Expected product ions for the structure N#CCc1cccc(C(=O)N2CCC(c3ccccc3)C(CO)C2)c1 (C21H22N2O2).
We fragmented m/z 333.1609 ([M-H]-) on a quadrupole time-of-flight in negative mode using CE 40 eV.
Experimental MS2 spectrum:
Ion m/z|abundance|Annotation
103.0556|21|C8H7-
115.0433|72|C8H5N-
116.0501|1000|C8H6N-
131.0489|28|C9H7O-
133.0646|50|C9H9O-
144.0453|125|C9H6NO-
159.0547|122|C9H7N2O-
169.0766|29|C11H9N2-
171.0554|294|C10H7N2O-
172.0652|29|C10H8N2O-
185.0755|39|
199.0848|26|
303.1517|247|C20H19N2O-
303.1660|67|
315.1556|54|
333.1582|33|C21H21N2O2-
Ion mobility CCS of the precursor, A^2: 183.6
